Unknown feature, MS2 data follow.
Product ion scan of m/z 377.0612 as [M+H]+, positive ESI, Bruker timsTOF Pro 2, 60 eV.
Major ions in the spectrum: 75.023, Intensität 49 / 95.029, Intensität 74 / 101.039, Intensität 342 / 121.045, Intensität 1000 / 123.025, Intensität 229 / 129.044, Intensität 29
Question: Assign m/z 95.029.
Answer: C6H4F+
Question: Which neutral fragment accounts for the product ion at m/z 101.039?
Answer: C9H9FN2O5S
Question: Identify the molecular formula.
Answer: C17H13FN2O5S
Question: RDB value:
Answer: 12
Question: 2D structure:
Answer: NS(=O)(=O)c1ccc(C(=O)OCc2ncc(-c3ccc(F)cc3)o2)cc1
